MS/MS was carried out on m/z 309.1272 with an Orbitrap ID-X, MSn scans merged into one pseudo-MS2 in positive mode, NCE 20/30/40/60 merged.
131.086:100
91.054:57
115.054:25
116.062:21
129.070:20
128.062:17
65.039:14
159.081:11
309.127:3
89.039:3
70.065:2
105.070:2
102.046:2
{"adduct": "[M+H]+", "formula": "C15H20N2O3S", "smiles": "Cc1cccc(C2(C(=O)N3CCC(S(N)(=O)=O)C3)CC2)c1"}
